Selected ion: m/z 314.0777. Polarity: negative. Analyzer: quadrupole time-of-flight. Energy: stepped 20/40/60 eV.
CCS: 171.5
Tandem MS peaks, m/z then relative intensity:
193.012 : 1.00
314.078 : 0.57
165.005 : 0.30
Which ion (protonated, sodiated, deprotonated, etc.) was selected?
[M-H]-
Formula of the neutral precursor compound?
C16H14FN3OS
Candidate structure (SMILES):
S(Cc1cccc(OC)c1)c1nnc(-c2ccccc2F)[nH]1
State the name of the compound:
3-(2-fluorophenyl)-5-{[(3-methoxyphenyl)methyl]sulfanyl}-4H-1,2,4-triazole
